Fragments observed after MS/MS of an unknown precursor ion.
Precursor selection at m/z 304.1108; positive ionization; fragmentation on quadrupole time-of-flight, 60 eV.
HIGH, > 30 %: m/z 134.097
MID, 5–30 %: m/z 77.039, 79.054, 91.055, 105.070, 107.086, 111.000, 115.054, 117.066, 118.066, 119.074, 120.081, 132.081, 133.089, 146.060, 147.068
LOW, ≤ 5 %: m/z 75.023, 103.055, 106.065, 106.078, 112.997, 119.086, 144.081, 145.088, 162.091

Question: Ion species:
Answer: [M+H]+
Question: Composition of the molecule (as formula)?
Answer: C17H18ClNO2
Question: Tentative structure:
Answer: Cc1cc(C)c(NC(=O)COc2ccccc2Cl)c(C)c1
